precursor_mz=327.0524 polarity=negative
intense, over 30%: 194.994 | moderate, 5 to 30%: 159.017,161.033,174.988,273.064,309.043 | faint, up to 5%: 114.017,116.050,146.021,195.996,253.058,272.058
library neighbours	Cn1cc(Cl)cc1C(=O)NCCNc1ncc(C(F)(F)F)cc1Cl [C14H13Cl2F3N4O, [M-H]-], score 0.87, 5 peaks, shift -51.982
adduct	[M-H]-
formula	C15H12ClF3N2O
fragments	309.043 C15H9ClF3N2-, 194.994 C6H3ClF3N2-, 174.988 C6H2ClF2N2-, 161.033 C6H4F3N2-, 159.017 C6H2F3N2-
smiles	FC(F)(F)c1cnc(NC2c3ccccc3CC2O)c(Cl)c1
instrument	Bruker timsTOF Pro 2
collision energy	40 eV
ccs	168.1
